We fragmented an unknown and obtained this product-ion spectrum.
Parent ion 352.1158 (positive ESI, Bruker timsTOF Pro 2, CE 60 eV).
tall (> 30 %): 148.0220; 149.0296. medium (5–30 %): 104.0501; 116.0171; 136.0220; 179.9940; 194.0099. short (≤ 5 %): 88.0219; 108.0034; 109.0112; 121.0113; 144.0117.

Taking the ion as [M+H]+, the neutral mass is 352.1158 - 1.0073 = 351.1085 Da.
For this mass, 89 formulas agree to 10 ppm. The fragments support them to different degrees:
C16H21N3O2S2 +2.9 ppm, 100%
C13H20ClF2N5S -3.1 ppm, 100%
C14H18N5O4P -3.2 ppm, 96%
C12H17F3N5O2P +3.8 ppm, 99%
Candidate C16H21N3O2S2 preferred (+2.9 ppm, RDBE 8); candidates such as C13H20ClF2N5S achieve the same coverage only with more heteroatom kinds.
MS2 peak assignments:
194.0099 C9H8NS2+, loss of C7H14N2O2
179.9940 C8H6NS2+, loss of C8H16N2O2
149.0296 C8H7NS+, loss of C8H15N2O2S
148.0220 C8H6NS+, loss of C8H16N2O2S
136.0220 C7H6NS+, loss of C9H16N2O2S
116.0171 C4H6NOS+, loss of C12H16N2OS
88.0219 C3H6NS+, loss of C13H16N2O2S
Output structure CC(C)NC(=O)CN(C)C(=O)CSCc1nc2ccccc2s1, formula C16H21N3O2S2.
